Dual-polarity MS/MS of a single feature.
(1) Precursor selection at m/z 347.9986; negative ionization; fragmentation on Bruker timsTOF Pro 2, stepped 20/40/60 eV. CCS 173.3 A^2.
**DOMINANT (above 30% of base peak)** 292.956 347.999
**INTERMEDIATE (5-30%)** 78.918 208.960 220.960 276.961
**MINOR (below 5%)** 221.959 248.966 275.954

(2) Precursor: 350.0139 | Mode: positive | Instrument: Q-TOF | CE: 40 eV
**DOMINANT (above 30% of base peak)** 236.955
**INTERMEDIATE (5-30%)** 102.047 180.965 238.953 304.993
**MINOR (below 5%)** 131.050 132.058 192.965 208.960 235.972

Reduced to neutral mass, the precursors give 349.0059 from 347.9986 as [M-H]-, 349.0066 from 350.0139 as [M+H]+.
formula	C14H12BrN3O3
fragments	from the [M+H]+ precursor, 236.955 C10H6BrO2+, 180.965 C8H6Br+, 102.047 C8H6+
name	5-bromo-N-(4-ethyl-1,2,5-oxadiazol-3-yl)-3-methyl-1-benzofuran-2-carboxamide
smiles	CCc1nonc1NC(=O)c1oc2ccc(Br)cc2c1C
